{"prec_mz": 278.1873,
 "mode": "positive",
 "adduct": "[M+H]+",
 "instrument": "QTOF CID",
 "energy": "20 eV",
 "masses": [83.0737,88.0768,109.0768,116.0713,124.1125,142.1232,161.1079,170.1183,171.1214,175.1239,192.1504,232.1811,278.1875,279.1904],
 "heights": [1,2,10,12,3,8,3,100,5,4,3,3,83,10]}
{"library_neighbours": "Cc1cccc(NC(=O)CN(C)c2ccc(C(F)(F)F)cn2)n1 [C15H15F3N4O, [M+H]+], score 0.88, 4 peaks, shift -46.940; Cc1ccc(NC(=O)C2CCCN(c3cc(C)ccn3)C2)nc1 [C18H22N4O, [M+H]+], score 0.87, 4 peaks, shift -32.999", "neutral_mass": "277.1790", "formula": "C15H23N3O2", "smiles": "N1(C(CC)C(=O)O)CCC(Nc2cccc(C)n2)CC1"}
